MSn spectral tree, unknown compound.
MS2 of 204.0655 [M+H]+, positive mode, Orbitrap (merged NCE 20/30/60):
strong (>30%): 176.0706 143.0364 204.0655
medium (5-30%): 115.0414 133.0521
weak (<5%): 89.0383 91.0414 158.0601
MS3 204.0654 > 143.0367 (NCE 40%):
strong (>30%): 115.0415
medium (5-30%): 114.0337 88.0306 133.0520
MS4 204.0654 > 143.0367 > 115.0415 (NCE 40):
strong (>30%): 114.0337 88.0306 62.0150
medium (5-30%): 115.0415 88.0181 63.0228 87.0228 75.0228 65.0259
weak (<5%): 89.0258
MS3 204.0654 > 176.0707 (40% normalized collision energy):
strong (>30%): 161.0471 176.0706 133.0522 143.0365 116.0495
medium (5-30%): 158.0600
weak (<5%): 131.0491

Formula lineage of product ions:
C11H10NO3+ -(C2H5O2)-> C9H5NO+ -(CO)-> C8H5N+
C11H10NO3+ -(CO)-> C10H10NO2+
FORMULA: C11H9NO3
SMILES: OC(=O)c1cc2ccccc2c(OC)n1
